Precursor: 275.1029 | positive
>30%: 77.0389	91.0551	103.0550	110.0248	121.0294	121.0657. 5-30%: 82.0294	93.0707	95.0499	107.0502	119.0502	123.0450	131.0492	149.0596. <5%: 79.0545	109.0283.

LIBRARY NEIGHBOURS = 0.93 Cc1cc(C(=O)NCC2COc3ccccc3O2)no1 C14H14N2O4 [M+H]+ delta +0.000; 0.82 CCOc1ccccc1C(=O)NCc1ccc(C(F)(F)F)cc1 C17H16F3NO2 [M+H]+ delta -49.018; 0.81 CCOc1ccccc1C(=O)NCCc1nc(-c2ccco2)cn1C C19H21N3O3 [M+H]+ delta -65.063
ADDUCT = [M+H]+
CANDIDATE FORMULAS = C14H14N2O4 (+1.0 ppm), C9H17F3N2O2S (-2.4 ppm), C15H15FN2S (+5.9 ppm); 34 CHNOPSFCl formulas within 10 ppm
FORMULA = C14H14N2O4
PRECURSOR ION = C14H15N2O4+
SMILES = N(CC1COc2ccccc2O1)C(=O)c1cc(C)no1
INSTRUMENT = Bruker timsTOF Pro 2
COLLISION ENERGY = 40 eV
CCS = 160.3
